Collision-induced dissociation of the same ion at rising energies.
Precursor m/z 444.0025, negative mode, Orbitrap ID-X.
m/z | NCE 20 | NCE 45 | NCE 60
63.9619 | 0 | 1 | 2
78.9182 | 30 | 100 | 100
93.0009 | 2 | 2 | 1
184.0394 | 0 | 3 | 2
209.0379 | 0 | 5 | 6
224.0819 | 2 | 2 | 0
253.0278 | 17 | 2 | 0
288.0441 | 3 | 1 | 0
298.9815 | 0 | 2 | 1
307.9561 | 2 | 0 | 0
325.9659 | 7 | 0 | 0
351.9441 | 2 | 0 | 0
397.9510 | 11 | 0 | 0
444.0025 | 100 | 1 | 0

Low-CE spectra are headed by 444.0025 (C19H15BrN3O3S-); high-CE spectra are headed by 78.9182 (Br-).
Which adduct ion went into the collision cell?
[M-H]-
Product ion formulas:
78.9182 Br-
What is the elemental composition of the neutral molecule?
C19H16BrN3O3S
Canonical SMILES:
CCS(=O)(=O)c1ccc(-c2ccc(NC(=O)c3ccccc3Br)cc2)nn1
